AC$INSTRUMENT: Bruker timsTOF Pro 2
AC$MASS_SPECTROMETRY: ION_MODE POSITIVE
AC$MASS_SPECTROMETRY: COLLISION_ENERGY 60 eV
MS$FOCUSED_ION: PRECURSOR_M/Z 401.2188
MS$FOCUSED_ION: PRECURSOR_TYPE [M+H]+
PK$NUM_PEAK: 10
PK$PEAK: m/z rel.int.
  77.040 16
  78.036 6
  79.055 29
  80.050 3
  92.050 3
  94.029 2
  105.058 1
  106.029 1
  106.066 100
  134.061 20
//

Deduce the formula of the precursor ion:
C21H29N4O4+
Anyone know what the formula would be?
C21H28N4O4
Predicted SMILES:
CCOC1(c2nc(C3CCCO3)no2)CCN(C(=O)c2cccn2C2CC2)CC1
